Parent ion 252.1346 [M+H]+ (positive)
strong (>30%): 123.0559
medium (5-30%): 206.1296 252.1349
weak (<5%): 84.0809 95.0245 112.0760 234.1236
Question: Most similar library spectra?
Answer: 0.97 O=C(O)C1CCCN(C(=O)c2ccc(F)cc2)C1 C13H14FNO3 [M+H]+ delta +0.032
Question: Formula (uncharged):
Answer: C12H17N3O3
Question: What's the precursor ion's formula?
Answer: C12H18N3O3+
Question: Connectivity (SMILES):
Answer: CCn1cc(C(=O)N2CCC(C)(C(=O)O)C2)cn1
Question: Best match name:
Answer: 1-(1-ethyl-1H-pyrazole-4-carbonyl)-3-methylpyrrolidine-3-carboxylic acid
Question: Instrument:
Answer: Bruker timsTOF Pro 2
Question: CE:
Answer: 20 eV
Question: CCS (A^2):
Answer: 157.3
